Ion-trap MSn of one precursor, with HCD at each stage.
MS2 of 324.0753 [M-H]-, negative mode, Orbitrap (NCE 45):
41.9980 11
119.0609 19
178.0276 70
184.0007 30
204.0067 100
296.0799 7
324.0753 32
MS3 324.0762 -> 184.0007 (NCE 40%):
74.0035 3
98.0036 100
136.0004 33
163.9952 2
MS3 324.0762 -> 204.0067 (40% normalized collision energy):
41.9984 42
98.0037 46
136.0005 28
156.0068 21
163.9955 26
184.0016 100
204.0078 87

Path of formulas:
C15H10F4N3O- -(C7H9FN2)-> C8HF3NO-
C15H10F4N3O- -(C7H8N2)-> C8H2F4NO-
formula: C15H11F4N3O
smiles: O=C(Nc1ccc(F)c(C(F)(F)F)c1)c1cc(C2CC2)ncn1
